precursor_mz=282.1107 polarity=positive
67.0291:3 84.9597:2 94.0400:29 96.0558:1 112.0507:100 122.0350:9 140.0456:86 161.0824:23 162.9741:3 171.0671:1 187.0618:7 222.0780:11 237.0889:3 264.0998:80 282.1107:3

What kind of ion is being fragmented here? [M+H]+. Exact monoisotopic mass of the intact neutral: 281.1025. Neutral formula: C13H11N7O. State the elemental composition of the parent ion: C13H12N7O+. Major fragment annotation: 264.0998 C13H10N7+; 237.0889 C12H9N6+; 187.0618 C9H7N4O+; 161.0824 C8H9N4+; 122.0350 C5H4N3O+; 94.0400 C4H4N3+. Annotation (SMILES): Nc1nccnc1C(=O)Nc1ccccc1-c1ncn[nH]1. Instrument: Orbitrap ID-X. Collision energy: 30% (normalized).
